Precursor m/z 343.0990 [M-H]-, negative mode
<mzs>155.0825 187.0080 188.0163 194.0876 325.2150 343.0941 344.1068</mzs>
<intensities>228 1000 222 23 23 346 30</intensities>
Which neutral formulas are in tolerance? C16H22Cl2N2O2 (+1.3 ppm), C14H17F5O4 (+4.6 ppm), C15H13FN6O3 (+8.6 ppm); 93 CHNOPSFCl formulas within 10 ppm
Predicted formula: C16H22Cl2N2O2
Fragment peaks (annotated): 187.0080 C9H9Cl2-, 155.0825 C7H11N2O2-
Groups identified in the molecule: alcohol, urea, benzene ring, piperidine, aryl chloride
Please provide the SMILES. CC(C)(CNC(=O)N1CCCC(O)C1)c1ccc(Cl)c(Cl)c1
Which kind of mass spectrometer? Bruker timsTOF Pro 2
Collision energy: 20 eV
CCS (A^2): 181.4
